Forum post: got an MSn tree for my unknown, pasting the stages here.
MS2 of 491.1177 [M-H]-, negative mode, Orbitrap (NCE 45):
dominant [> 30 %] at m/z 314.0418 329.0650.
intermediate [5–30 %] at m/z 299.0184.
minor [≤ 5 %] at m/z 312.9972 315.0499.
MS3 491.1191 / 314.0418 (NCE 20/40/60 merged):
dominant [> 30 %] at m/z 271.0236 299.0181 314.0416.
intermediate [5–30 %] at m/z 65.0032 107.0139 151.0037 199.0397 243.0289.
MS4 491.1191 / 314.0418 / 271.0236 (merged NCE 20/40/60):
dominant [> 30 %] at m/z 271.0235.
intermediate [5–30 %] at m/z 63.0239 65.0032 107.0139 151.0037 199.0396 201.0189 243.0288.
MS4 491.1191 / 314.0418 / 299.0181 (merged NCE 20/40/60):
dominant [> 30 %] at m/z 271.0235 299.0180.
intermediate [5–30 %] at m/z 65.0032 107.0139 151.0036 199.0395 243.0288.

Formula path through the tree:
C23H23O12-, minus C7H13O5 gives C16H10O7-, minus C2H3O gives C14H7O6-
C23H23O12-, minus C7H13O5 gives C16H10O7-, minus CH3 gives C15H7O7-
{"formula": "C23H24O12", "class": "Phenylpropanoids and polyketides > Flavonoids > Flavonoid glycosides", "name": "Tricin 5-glucoside", "smiles": "COc1cc(-c2cc(=O)c3c(OC4OC(CO)C(O)C(O)C4O)cc(O)cc3o2)cc(OC)c1O", "main_family": "Poaceae"}
